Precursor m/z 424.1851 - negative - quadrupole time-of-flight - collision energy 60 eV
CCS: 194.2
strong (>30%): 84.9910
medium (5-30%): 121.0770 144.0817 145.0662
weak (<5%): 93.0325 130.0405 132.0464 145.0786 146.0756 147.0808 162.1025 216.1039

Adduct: [M-H]-
Neutral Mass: 425.1926
Formula: C21H26F3N3O3
Smiles: Cc1n[nH]c(C)c1C(C)CC(=O)NC1(c2cccc(OC(F)(F)F)c2)CCOCC1
Name: 3-(3,5-dimethyl-1H-pyrazol-4-yl)-N-{4-[3-(trifluoromethoxy)phenyl]oxan-4-yl}butanamide
